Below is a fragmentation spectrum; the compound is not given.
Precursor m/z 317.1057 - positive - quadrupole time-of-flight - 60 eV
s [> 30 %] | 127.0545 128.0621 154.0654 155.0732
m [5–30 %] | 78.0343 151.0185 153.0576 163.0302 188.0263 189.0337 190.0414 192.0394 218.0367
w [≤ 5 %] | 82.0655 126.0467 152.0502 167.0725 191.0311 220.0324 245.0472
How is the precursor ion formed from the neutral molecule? [M+H]+. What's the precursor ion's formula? C17H18ClN2O2+. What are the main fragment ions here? 190.0414 C11H9ClN+; 155.0732 C11H9N+; 154.0654 C11H8N+. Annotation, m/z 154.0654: C11H8N+. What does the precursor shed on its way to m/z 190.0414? C6H9NO2. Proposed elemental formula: C17H17ClN2O2. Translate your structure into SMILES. CC1C(O)CCN1C(=O)c1cncc(-c2ccc(Cl)cc2)c1.
